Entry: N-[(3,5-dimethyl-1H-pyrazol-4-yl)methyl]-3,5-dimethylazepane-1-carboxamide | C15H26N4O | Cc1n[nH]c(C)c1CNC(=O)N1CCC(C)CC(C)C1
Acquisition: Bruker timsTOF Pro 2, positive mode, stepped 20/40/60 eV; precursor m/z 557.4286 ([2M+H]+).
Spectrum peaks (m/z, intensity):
abundant (30-100%): 97.0764 [C5H9N2+], 279.2188 [C15H27N4O+]
less abundant (5-30%): 109.0762 [C6H9N2+], 152.0823 [C7H10N3O+], 154.1229 [C9H16NO+]
low abundance (0-5%): 171.1493 [C9H19N2O+], 183.1496 [C10H19N2O+]
